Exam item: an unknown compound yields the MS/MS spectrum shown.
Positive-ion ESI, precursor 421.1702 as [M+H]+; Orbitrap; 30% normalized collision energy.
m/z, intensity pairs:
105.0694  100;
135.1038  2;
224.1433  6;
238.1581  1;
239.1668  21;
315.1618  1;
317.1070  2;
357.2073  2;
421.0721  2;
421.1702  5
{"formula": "C23H24N4O2S", "smiles": "Cc1ccccc1CN(c1ccc(C(C)C)cc1)S(=O)(=O)c1cccn2cnnc12"}
